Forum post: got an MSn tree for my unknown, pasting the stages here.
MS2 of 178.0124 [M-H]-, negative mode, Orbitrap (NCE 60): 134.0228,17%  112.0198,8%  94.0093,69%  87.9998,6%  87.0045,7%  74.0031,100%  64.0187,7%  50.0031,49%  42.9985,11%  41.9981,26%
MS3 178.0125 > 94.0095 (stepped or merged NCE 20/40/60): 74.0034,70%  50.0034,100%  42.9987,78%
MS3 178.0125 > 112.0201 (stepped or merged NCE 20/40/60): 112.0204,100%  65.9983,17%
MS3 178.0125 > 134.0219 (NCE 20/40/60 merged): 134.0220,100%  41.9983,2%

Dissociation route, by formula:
C6H3F3NO2- -(CH2F2O2)-> C5HFN-
C6H3F3NO2- -(CF2O)-> C5H3FNO-
C6H3F3NO2- -(CO2)-> C5H3F3N-
1. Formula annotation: C6H4F3NO2
2. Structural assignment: O=C(O)c1ccc(C(F)(F)F)[nH]1
